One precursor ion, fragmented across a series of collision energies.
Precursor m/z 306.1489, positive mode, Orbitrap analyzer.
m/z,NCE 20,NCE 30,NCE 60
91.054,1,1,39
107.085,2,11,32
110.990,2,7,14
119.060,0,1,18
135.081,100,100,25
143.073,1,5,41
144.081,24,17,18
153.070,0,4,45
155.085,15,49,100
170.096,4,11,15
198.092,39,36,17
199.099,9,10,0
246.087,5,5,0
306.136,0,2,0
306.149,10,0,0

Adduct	[M+H]+
Fragments	198.092 C13H12NO+; 170.096 C12H12N+; 144.081 C10H10N+; 143.073 C10H9N+; 135.081 C9H11O+; 107.085 C8H11+; 91.054 C7H7+
Formula	C20H19NO2
Smiles	c1ccc2cccc(NC(=O)C(C)Oc3ccc(C)cc3)c2c1
Name	2-(4-methylphenoxy)-N-(1-naphthyl)propanamide
